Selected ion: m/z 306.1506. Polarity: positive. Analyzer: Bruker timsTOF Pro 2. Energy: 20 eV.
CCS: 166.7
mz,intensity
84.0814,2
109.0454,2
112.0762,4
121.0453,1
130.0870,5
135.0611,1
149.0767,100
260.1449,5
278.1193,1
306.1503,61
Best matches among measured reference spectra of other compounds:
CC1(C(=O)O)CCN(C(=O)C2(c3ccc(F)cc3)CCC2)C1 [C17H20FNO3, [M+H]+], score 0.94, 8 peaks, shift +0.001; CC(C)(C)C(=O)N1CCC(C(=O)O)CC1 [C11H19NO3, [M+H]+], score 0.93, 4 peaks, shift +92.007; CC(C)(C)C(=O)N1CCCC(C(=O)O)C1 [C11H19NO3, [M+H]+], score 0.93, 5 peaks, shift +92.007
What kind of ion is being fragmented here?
[M+H]+
Molecular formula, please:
C17H20FNO3
Neutral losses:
CH2O2 (formic acid (or H2O + CO)) to 260.1449
Top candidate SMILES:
CC1(C(=O)O)CCN(C(=O)C2(c3cccc(F)c3)CCC2)C1
